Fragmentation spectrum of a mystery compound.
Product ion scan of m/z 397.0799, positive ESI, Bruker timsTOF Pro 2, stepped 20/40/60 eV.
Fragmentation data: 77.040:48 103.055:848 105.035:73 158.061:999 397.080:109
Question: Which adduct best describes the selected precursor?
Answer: [M+H]+
Question: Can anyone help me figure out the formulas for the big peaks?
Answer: 158.061 C10H8NO+, 105.035 C7H5O+, 77.040 C6H5+
Question: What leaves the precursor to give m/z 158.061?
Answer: C9H9N3OS2
Question: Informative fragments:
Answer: 77.040 = phenyl
Question: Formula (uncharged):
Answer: C19H16N4O2S2
Question: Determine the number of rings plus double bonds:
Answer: 14
Question: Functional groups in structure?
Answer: methoxy, aniline nitrogen, thioether, benzene ring
Question: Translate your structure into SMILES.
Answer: COc1cccc(Nc2nnc(SCc3ncc(-c4ccccc4)o3)s2)c1
Question: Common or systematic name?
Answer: N-(3-methoxyphenyl)-5-{[(5-phenyl-1,3-oxazol-2-yl)methyl]sulfanyl}-1,3,4-thiadiazol-2-amine
